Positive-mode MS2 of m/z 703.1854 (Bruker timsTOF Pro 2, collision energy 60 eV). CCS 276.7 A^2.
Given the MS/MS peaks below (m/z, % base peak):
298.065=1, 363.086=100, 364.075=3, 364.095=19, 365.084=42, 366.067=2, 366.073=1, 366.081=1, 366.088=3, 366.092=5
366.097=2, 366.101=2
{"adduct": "[2M+Na]+", "formula": "C19H17ClN2O2"}
